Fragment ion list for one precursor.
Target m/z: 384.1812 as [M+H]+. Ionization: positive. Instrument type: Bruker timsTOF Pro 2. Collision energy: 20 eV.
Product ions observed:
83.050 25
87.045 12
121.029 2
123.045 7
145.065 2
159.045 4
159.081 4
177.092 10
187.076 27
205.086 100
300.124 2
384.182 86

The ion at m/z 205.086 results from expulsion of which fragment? C10H13NO2
What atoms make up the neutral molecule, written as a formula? C22H25NO5
RDBE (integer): 11
Predicted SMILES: CN(CC1COc2ccccc2O1)C(=O)c1ccccc1OCC1CCCO1
